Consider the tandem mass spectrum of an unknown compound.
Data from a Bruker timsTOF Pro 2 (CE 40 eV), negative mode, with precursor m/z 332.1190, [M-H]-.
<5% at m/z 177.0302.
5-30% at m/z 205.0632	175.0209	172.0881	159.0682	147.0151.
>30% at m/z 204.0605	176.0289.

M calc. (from [M-H]-): 332.1190 + 1.0073 = 333.1263 Da
55 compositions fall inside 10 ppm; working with C15H19N5O2S (+1.0 ppm; RDBE 9).
Can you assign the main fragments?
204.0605 C10H10N3S-, loss of C5H8N2O2
176.0289 C8H6N3S-, loss of C7H12N2O2
172.0881 C10H10N3-, loss of C5H8N2O2S
Each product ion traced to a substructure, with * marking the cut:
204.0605 *Sc1nnc(-c2ccccc2)n1CC
176.0289 *Sc1nnc(-c2ccccc2)n1*
172.0881 *c1nnc(-c2ccccc2)n1CC
Match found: C15H19N5O2S / CCNC(=O)NC(=O)CSc1nnc(-c2ccccc2)n1CC
